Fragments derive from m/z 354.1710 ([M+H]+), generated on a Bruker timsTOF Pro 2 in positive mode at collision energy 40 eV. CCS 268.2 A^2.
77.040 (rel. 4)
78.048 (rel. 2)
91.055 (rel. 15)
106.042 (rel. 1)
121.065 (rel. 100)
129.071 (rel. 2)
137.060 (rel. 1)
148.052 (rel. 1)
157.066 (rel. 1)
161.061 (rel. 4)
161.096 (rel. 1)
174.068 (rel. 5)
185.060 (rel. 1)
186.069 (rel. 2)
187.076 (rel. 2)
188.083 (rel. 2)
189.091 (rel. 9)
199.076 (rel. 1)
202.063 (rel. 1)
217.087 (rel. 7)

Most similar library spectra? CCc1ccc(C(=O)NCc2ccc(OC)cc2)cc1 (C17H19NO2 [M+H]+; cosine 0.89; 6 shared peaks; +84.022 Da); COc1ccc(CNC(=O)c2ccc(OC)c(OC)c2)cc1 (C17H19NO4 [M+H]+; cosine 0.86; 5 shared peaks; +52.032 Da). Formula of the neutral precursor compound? C21H23NO4. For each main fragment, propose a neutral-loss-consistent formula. 217.087 C13H13O3+; 189.091 C12H13O2+; 174.068 C11H10O2+; 121.065 C8H9O+; 91.055 C7H7+. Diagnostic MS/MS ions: 91.055 = benzyl/tropylium; 77.040 = phenyl. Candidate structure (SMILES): COc1cccc(CNC(=O)C2CC23CCOc2ccc(OC)cc23)c1.
